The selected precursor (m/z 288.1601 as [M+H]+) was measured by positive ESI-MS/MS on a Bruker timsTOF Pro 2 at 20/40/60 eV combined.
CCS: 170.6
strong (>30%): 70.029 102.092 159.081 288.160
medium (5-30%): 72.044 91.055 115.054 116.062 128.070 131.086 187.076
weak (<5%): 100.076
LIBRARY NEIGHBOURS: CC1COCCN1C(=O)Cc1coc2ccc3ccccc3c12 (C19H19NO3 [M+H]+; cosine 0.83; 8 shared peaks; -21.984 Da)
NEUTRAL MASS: 287.1521
FORMULA: C17H21NO3
SMILES: Cc1ccc2c(CC(=O)N3CCOCC3C)coc2c1C
